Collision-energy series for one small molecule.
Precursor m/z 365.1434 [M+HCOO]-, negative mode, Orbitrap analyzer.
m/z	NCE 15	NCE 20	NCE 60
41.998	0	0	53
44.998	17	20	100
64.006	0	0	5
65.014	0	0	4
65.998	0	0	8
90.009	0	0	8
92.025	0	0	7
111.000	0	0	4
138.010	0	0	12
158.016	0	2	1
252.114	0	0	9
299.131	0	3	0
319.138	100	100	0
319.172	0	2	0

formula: C16H18F2N4O
smiles: Cc1ccccc1CC1CN(C(=O)Nc2cnn(C(F)F)c2)C1
